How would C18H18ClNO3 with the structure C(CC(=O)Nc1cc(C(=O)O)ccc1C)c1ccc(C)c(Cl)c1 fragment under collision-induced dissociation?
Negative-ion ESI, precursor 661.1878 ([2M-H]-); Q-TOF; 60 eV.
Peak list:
106.066 999
143.051 33
148.076 361
150.056 144
151.031 26
179.027 142
286.100 322
330.090 498
